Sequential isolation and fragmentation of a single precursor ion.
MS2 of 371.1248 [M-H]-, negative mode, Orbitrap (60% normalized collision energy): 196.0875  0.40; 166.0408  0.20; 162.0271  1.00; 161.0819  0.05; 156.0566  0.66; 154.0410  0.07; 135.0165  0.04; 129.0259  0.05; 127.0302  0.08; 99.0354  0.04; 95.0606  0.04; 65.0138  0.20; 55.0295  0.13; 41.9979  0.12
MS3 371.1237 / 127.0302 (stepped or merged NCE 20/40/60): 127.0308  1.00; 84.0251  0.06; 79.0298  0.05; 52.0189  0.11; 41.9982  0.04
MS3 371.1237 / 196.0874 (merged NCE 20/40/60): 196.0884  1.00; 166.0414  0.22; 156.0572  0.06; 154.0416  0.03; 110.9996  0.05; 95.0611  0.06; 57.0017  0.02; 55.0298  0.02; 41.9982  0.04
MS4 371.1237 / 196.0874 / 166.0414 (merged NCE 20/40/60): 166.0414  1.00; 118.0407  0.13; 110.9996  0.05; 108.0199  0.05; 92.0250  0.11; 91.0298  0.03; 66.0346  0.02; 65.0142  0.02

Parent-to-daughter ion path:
C15H15F4N6O-, minus C7H12F4N4O gives C8H3N2-
Molecular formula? C15H16F4N6O. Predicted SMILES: Cc1nc(N(C)CC2CN(c3cc(C(F)(F)F)ncn3)C2)[nH]c(=O)c1F.
